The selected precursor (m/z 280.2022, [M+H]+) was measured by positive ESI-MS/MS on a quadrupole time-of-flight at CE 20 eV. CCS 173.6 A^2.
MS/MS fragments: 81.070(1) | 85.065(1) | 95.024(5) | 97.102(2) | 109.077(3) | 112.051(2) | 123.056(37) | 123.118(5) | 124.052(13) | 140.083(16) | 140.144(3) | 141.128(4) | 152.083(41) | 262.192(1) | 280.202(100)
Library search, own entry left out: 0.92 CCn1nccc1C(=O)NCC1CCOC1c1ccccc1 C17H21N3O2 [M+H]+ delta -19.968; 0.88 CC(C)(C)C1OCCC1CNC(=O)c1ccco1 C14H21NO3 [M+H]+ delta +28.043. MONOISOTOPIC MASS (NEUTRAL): 279.1947. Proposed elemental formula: C15H25N3O2. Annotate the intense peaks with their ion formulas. 152.083 C7H10N3O+, 140.083 C6H10N3O+, 123.056 C6H7N2O+. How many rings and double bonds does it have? 5. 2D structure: CCn1nccc1C(=O)NCC1CCOC1C(C)(C)C.
